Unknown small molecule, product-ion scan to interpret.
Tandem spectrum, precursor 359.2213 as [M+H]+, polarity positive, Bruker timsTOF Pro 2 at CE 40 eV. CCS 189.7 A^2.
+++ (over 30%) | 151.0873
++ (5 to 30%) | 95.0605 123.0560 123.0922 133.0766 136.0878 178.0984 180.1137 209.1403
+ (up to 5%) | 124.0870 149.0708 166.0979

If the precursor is [M+H]+, then M = 359.2213 - 1.0073 = 358.2140 Da.
formula_candidates=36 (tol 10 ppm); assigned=C18H26N6O2; error=+6.4 ppm; rdbe=9
Going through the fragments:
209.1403 C10H17N4O+, loss of C8H10N2O
180.1137 C9H14N3O+, loss of C9H13N3O
178.0984 C9H12N3O+, loss of C9H15N3O
151.0873 C8H11N2O+, loss of C10H16N4O
136.0878 C7H10N3+, loss of C11H17N3O2
133.0766 C8H9N2+, loss of C10H18N4O2
95.0605 C5H7N2+, loss of C13H20N4O2
Output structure CNC(=O)C1CN(C(=O)c2c(C)n[nH]c2C(C)C)CC1c1cnn(C)c1, formula C18H26N6O2.
